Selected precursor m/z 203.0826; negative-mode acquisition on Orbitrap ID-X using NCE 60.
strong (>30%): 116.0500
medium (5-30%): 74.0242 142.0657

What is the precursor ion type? [M-H]-
Which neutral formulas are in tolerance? C11H12N2O2 (0.0 ppm), C6H13ClN6 (+4.2 ppm)
Which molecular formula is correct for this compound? C11H12N2O2
Class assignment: Organoheterocyclic compounds > Indoles and derivatives > Indolyl carboxylic acids and derivatives
Detected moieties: carboxylic acid, primary amine, benzene ring, indole
Suggested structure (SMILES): NC(Cc1c[nH]c2ccccc12)C(=O)O
Title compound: L-tryptophan
